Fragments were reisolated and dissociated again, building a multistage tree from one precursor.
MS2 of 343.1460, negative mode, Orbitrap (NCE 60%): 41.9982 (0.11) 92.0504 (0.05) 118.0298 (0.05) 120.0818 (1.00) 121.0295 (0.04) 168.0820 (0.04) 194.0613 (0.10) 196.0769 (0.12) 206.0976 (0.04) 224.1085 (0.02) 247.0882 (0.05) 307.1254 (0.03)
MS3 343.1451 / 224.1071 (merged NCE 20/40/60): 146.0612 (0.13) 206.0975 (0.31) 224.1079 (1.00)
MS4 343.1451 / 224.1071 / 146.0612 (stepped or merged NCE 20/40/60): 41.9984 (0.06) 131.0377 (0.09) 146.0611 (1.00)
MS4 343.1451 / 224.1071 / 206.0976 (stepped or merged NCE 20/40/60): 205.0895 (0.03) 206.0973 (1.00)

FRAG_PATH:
C22H19N2O2-, minus C7H5NO gives C15H14NO-, minus C6H6 gives C9H8NO-
C22H19N2O2-, minus C7H5NO gives C15H14NO-, minus H2O gives C15H12N-
- Name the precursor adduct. [M-H]-
- MolecularFormula: C22H20N2O2
- Molecular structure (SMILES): Cc1cccc(C)c1NC(=O)c1ccccc1NC(=O)c1ccccc1
- Name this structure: 2-benzamido-N-(2,6-dimethylphenyl)benzamide
